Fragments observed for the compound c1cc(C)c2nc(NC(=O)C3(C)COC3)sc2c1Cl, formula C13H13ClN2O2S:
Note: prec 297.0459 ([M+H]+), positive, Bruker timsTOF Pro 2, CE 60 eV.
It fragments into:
strong (>30%): 121.011 148.022 149.029 169.983 183.999
medium (5-30%): 104.050 122.019 163.033 181.984 182.991 189.013 211.011
